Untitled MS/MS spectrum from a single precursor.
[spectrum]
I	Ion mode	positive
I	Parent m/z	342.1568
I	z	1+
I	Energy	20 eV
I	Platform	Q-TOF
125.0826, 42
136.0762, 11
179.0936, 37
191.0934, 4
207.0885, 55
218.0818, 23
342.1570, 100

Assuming [M+H]+, subtracting the adduct gives 342.1568 - 1.0073 = 341.1495 Da for the neutral.
How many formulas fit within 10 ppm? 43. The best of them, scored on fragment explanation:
C14H20FN5O4 -1.2 ppm, 100%
C17H19N5O3 +2.2 ppm, 100%
C15H24N3O4P -2.7 ppm, 100%
Rather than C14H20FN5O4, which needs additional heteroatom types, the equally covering C17H19N5O3 is selected (+2.2 ppm, RDBE 11).
So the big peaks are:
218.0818 C12H12NO3+, loss of C5H8N4
207.0885 C9H11N4O2+, loss of C8H9NO
191.0934 C9H11N4O+, loss of C8H9NO2
179.0936 C8H11N4O+, loss of C9H9NO2
136.0762 C8H10NO+, loss of C9H10N4O2
125.0826 C5H9N4+, loss of C12H11NO3
Putative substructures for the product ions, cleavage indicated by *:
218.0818 *C(=O)C1CC(=O)N(c2ccc(OC)cc2)C1
207.0885 *C(=O)CC(*)C(=O)N1CCCn2ncnc21
191.0934 *CC(C*)C(=O)N1CCCn2ncnc21
136.0762 *CN(*)c1ccc(OC)cc1
Record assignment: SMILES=C(=O)(C1CC(=O)N(c2ccc(OC)cc2)C1)N1CCCn2ncnc21; formula=C17H19N5O3
